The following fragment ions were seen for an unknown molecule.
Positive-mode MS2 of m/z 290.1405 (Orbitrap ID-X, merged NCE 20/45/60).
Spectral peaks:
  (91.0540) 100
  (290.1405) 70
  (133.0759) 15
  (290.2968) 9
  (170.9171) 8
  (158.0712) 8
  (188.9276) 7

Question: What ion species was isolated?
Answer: [M+H-H2O]+
Question: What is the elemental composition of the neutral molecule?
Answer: C17H17N5O
Question: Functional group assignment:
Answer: alcohol, benzene ring
Question: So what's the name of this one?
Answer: Ogerin
Question: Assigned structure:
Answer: Nc1nc(NCc2ccccc2)nc(-c2ccccc2CO)n1
